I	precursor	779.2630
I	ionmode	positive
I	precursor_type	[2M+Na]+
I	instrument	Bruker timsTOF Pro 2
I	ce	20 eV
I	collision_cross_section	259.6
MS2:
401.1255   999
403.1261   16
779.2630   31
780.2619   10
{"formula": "C17H22N4O4S"}
